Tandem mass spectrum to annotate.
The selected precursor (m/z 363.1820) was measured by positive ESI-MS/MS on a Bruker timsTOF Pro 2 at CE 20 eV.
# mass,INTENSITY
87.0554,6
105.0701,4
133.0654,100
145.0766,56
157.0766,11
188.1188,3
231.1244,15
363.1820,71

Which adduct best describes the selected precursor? [M+H]+
Anyone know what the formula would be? C21H22N4O2
DBE: 13
Groups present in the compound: urea; benzene ring; pyrazole
Elucidated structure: CN(Cc1cnn(-c2ccccc2)c1)C(=O)NC1CCOc2ccccc21
